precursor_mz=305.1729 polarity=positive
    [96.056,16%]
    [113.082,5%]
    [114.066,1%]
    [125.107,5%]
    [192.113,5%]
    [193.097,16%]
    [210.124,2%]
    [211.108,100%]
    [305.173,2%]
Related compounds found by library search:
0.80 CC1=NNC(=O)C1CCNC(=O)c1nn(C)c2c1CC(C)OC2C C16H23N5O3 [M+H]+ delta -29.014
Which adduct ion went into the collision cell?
[M+H]+
Neutral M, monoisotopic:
304.1648
From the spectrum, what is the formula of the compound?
C14H20N6O2
Identify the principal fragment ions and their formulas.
193.097 C10H13N2O2+, 192.113 C10H14N3O+, 125.107 C7H13N2+, 113.082 C4H9N4+, 96.056 C4H6N3+
What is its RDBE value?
8
Substructure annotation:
amide; pyrimidine
Elucidated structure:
Cc1nc(C(C)(C)C)[nH]c(=O)c1C(=O)NC(C)c1ncn[nH]1
Instrument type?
Orbitrap ID-X
Energy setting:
30% (normalized)
